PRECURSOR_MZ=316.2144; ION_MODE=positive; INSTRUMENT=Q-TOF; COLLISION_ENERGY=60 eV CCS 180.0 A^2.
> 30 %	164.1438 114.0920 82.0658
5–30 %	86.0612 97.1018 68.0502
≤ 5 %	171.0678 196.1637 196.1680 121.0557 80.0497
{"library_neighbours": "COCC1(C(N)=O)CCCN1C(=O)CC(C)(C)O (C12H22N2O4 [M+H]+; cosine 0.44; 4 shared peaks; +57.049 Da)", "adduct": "[M+H]+", "formula": "C17H25N5O", "smiles": "COC1CC(c2nnc3cnccn23)N(CCC2CCCC2)C1", "name": "(2S,4R)-1-(2-cyclopentylethyl)-4-methoxy-2-{[1,2,4]triazolo[4,3-a]pyrazin-3-yl}pyrrolidine"}
